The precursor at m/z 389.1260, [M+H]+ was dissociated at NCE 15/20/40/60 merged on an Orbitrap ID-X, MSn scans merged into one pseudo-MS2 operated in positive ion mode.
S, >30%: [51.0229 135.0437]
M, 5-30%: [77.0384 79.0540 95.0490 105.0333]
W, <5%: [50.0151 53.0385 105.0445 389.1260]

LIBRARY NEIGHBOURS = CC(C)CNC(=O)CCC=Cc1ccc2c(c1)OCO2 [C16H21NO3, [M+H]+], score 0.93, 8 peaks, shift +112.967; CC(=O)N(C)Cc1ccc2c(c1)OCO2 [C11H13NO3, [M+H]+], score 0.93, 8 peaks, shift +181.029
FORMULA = C20H21ClN2O4
FRAGMENTS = 135.0437 C8H7O2+, 105.0333 C7H5O+, 95.0490 C6H7O+, 77.0384 C6H5+, 51.0229 C4H3+
CLASS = Organoheterocyclic compounds / Benzodioxoles
SMILES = c1cc(Cl)ccc1OCC(=O)N1CCN(Cc2ccc3c(c2)OCO3)CC1
NAME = fipexide
